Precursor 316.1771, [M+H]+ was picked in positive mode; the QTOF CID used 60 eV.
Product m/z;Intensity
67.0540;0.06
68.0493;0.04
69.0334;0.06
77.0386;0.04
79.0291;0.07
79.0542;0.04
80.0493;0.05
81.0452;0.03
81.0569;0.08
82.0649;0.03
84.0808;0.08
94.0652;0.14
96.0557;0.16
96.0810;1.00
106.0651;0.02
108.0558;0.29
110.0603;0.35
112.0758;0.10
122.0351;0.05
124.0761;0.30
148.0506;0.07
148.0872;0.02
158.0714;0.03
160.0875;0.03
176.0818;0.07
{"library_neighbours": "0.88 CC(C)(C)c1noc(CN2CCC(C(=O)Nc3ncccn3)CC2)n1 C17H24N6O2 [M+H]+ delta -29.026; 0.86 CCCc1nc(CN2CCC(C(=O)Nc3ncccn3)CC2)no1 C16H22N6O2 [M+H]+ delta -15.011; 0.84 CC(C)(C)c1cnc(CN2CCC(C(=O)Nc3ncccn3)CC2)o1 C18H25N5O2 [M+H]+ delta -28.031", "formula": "C16H21N5O2", "fragments": "124.0761 C7H10NO+, 110.0603 C6H8NO+, 96.0810 C6H10N+", "smiles": "Cc1nc(CN2CCC(C(=O)Nc3ncccn3)CC2)oc1C", "name": "1-[(4,5-dimethyl-1,3-oxazol-2-yl)methyl]-N-(pyrimidin-2-yl)piperidine-4-carboxamide"}
